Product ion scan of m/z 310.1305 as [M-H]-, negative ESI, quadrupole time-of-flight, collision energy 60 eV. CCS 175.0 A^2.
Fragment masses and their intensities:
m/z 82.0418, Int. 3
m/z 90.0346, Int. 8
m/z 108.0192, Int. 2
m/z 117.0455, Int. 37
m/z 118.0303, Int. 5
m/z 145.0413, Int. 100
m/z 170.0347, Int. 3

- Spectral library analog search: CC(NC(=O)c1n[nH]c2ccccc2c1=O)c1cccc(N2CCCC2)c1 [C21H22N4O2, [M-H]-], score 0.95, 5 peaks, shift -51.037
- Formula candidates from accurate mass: C16H17N5O2 (-1.4 ppm), C15H21NO6 (+2.9 ppm), C13H23F2NO3S (+3.6 ppm), C15H22ClN3O2 (-7.3 ppm), C10H19F2N5O4 (-8.8 ppm); 25 CHNOPSFCl formulas within 10 ppm
- Based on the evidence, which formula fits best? C16H17N5O2
- List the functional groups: amide; benzene ring; pyrazole
- What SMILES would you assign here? CCC(C)n1nccc1NC(=O)c1n[nH]c2ccccc2c1=O
